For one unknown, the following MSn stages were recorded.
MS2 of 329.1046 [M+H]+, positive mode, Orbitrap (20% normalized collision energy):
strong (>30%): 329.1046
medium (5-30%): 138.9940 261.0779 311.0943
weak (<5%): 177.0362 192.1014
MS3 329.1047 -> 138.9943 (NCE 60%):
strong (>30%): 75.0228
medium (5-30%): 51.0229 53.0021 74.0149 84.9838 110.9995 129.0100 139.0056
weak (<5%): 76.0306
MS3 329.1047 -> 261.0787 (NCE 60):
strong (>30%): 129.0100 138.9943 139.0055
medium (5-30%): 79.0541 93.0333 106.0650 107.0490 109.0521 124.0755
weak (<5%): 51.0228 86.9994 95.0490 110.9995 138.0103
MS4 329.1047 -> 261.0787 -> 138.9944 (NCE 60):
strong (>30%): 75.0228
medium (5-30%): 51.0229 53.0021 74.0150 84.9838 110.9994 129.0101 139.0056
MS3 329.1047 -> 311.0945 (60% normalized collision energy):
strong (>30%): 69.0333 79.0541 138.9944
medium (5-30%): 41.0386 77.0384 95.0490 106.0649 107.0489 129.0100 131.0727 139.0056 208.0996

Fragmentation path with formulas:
C18H18ClN2O2+ -(C11H14N2O)-> C7H4ClO+
C18H18ClN2O2+ -(C4H4O)-> C14H14ClN2O+ -(C7H10N2)-> C7H4ClO+
C18H18ClN2O2+ -(H2O)-> C18H16ClN2O+
Formula: C18H17ClN2O2
Smiles: Cc1c(NC(=O)c2cccc(Cl)c2)cccc1NC(=O)C1CC1
